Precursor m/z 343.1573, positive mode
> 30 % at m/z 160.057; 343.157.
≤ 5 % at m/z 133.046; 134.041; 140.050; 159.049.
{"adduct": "[M+H]+", "neutral_mass": "342.1492", "formula": "C18H19FN4O2", "fragments": "160.057 C10H7FN+", "smiles": "n1c(C)noc1C1CCC(CNCc2ccc(F)c3cccnc23)O1", "instrument": "Bruker timsTOF Pro 2", "collision_energy": "stepped 20/40/60 eV", "ccs": "174.2"}
